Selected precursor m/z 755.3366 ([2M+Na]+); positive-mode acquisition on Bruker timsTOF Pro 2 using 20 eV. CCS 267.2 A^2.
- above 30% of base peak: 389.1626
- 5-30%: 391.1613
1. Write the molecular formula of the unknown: C17H26N4O3S
